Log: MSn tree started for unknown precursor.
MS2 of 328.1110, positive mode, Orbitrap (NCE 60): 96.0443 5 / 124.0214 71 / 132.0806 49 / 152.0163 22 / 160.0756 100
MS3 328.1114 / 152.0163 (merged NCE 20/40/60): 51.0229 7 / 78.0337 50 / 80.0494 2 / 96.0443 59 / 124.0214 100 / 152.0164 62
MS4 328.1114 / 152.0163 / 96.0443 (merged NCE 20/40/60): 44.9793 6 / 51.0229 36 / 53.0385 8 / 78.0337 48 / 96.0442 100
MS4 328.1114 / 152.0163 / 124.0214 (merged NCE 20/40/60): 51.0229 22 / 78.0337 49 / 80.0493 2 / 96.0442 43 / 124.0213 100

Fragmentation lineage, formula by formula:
C17H18N3O2S+, minus C10H12N2O gives C7H6NOS+, minus C2S gives C5H6NO+
C17H18N3O2S+, minus C10H12N2O gives C7H6NOS+, minus CO gives C6H6NS+
Ion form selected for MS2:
[M+H]+
Neutral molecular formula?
C17H17N3O2S
Elucidated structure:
O=C(CSc1ccccn1)NCc1ccc2c(c1)CCC(=O)N2
